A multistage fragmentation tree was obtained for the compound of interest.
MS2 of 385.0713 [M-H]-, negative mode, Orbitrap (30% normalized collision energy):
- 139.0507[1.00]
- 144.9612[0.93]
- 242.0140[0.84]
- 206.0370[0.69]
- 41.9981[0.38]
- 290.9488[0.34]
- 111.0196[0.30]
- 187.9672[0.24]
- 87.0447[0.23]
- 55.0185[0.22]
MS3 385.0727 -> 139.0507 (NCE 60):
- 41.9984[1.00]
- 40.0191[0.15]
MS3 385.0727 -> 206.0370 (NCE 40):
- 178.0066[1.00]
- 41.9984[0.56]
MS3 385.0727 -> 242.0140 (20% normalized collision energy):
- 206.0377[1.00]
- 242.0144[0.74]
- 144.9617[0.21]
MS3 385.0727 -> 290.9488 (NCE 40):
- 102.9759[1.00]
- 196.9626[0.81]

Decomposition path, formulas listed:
C17H19Cl2N2O4- -(C11H12Cl2O2)-> C6H7N2O2-
C17H19Cl2N2O4- -(C6H10ClNO3)-> C11H9ClNO-
C17H19Cl2N2O4- -(C6H9NO3)-> C11H10Cl2NO-
Which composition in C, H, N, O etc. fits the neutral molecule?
C17H20Cl2N2O4
Q: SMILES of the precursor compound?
COC(=O)C(C)CNC(=O)C1CCCN1C(=O)c1cc(Cl)cc(Cl)c1
